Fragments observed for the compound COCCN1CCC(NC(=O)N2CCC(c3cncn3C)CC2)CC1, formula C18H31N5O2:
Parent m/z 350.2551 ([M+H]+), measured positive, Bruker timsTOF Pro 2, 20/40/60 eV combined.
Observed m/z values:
High, above 30% of base peak: 153.103 166.135 185.129 350.256
Mid, 5-30%: 95.061 110.097 142.123 164.082 192.114
CCS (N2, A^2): 181.0
